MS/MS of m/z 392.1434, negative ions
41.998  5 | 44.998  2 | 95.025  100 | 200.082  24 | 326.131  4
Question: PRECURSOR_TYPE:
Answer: [M+HCOO]-
Question: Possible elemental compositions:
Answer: C18H19F2N3O2 (+1.9 ppm), C16H24F2NO3P (-2.9 ppm), C12H21N5O7 (+3.2 ppm), C10H23F2N5O4S (+3.8 ppm); 30 CHNOPSFCl formulas within 5 ppm
Question: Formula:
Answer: C18H19F2N3O2
Question: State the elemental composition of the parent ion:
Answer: C19H20F2N3O4-
Question: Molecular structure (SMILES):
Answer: O=C(Nc1cccc(Cn2cccnc2=O)c1)C1CCCC(F)(F)C1
Question: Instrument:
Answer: Orbitrap ID-X
Question: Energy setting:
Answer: NCE 60
